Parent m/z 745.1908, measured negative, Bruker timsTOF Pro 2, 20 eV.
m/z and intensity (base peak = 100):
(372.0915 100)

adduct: [2M-H]-
neutral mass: 373.0984
formula: C19H19NO5S
precursor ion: C38H37N2O10S2-
